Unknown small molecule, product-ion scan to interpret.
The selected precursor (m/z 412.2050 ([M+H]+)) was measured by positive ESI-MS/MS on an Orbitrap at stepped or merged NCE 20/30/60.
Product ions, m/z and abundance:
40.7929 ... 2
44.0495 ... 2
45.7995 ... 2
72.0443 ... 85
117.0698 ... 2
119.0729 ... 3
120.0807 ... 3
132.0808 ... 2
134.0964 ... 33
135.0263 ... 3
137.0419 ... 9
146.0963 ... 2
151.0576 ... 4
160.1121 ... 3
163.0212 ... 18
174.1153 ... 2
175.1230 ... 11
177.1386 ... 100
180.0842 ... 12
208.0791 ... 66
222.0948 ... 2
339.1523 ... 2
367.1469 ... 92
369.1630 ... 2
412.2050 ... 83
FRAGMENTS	367.1469 C21H23N2O2S+; 208.0791 C11H14NOS+; 177.1386 C11H17N2+; 134.0964 C9H12N+; 72.0443 C3H6NO+
NEUTRAL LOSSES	C2H7N (dimethylamine or ethylamine) to 367.1469
FORMULA	C23H29N3O2S
SMILES	Cc1cccc(N2CCN(C(=O)C3CCc4sc(C(=O)N(C)C)cc4C3)CC2)c1
NAME	N,N-DIMETHYL-5-[4-(3-METHYLPHENYL)PIPERAZINE-1-CARBONYL]-4,5,6,7-TETRAHYDRO-1-BENZOTHIOPHENE-2-CARBOXAMIDE
